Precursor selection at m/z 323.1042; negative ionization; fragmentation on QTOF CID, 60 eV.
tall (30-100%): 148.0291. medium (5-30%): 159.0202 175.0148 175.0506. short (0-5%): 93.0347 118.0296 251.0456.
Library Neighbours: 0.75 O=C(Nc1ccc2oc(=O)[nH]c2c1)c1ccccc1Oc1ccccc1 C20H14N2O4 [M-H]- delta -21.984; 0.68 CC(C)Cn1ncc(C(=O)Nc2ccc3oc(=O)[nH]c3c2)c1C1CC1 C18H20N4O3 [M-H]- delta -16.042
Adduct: [M-H]-
Candidate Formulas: C18H16N2O4 (+1.4 ppm), C13H25ClN2OS2 (+5.5 ppm), C15H20N2O4S (-9.0 ppm); 61 CHNOPSFCl formulas within 10 ppm
Formula: C18H16N2O4
Precursor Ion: C18H15N2O4-
Smiles: O=C(Nc1ccc2oc(=O)[nH]c2c1)c1ccccc1OC1CCC1
